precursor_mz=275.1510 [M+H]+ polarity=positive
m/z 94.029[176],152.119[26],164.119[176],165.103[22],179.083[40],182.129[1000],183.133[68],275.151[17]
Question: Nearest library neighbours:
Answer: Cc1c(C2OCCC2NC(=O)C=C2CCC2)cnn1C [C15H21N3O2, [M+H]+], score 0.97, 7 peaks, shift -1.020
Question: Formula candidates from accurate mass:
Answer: C9H21F3N4S (-0.7 ppm), C14H18N4O2 (+2.7 ppm), C13H23ClN2O2 (-3.9 ppm), C9H18F4N4O (+7.5 ppm), C13H22O6 (+7.6 ppm); 13 CHNOPSFCl formulas within 10 ppm
Question: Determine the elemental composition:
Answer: C14H18N4O2
Question: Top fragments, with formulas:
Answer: 182.129 C9H16N3O+, 164.119 C9H14N3+, 94.029 C5H4NO+
Question: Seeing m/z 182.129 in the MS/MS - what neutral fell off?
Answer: C5H3NO
Question: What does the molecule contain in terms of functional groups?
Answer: amide, pyrazole
Question: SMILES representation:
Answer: CCn1cc(C2OCCC2NC(=O)c2cc[nH]c2)cn1
Question: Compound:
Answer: N-[(2R,3S)-2-(1-ethyl-1H-pyrazol-4-yl)oxolan-3-yl]-1H-pyrrole-3-carboxamide
Question: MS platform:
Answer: Bruker timsTOF Pro 2
Question: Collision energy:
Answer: 20 eV
Question: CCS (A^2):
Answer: 166.7
